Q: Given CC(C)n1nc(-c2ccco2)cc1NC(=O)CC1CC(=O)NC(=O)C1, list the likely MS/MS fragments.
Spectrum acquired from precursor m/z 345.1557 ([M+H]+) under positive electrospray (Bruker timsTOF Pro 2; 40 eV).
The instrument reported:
strong (>30%): 150.067 [C7H8N3O+]
medium (5-30%): 285.099 [C14H13N4O3+] 268.072 [C14H10N3O3+] 244.074 [C12H10N3O3+] 243.089 [C12H11N4O2+] 176.046 [C8H6N3O2+] 174.066 [C9H8N3O+] 122.072 [C6H8N3+] 112.040 [C5H6NO2+]
weak (<5%): 286.091 257.104 [C13H13N4O2+] 226.062 [C12H8N3O2+] 202.062 [C10H8N3O2+] 95.013 [C5H3O2+] 84.045 [C4H6NO+]
Collision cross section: 184.3
